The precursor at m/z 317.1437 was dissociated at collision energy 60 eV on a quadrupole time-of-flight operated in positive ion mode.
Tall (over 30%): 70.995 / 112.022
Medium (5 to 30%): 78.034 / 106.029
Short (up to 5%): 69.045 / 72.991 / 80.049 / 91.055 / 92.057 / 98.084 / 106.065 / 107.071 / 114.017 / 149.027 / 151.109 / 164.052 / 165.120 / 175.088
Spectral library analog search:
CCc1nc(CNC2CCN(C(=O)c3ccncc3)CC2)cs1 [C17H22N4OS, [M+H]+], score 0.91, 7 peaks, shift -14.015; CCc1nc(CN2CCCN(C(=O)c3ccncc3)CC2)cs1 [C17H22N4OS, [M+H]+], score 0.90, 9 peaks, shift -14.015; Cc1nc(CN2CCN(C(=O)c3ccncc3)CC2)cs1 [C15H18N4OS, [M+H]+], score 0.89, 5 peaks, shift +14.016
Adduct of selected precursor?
[M+H]+
Which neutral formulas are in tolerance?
C17H26Cl2O (+1.1 ppm), C16H20N4OS (+2.0 ppm), C11H26FN2O3PS (-6.8 ppm), C9H17FN10S (+6.9 ppm), C9H25N4O4PS (+9.5 ppm); 43 CHNOPSFCl formulas within 10 ppm
Empirical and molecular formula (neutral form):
C16H20N4OS
Top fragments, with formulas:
175.088 C10H11N2O+; 112.022 C5H6NS+; 106.029 C6H4NO+; 80.049 C5H6N+; 78.034 C5H4N+
Please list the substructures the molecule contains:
amide, tertiary amine, pyridine, thiazole
Give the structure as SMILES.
Cc1nc(CN2CCCN(C(=O)c3ccncc3)CC2)cs1
Name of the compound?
1-[(2-methyl-1,3-thiazol-4-yl)methyl]-4-(pyridine-4-carbonyl)-1,4-diazepane
